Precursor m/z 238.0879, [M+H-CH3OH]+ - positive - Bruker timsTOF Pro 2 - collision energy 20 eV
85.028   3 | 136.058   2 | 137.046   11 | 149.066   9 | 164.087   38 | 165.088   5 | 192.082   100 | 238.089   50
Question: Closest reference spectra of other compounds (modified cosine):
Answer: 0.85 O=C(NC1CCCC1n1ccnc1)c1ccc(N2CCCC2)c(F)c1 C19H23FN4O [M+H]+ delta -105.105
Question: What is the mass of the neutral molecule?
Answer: 269.1063
Question: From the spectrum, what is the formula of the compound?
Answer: C13H16FNO4
Question: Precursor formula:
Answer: C12H13FNO3+
Question: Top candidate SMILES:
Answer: O=C(O)C(C)(COC)NC(=O)c1cc(C)cc(F)c1
